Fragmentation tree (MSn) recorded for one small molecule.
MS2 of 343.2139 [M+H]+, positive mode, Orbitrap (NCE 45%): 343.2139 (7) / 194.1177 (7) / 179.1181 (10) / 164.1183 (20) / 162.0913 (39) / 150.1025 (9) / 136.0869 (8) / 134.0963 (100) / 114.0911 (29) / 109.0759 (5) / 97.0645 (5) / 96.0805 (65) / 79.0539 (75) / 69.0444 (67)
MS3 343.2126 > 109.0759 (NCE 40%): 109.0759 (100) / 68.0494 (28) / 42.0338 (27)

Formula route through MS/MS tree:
C19H27N4O2+ -(C13H18N2O2)-> C6H9N2+
formula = C19H26N4O2
smiles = Cc1cc(CCC(=O)NC2CC(Cn3cccn3)CC2O)cc(C)n1
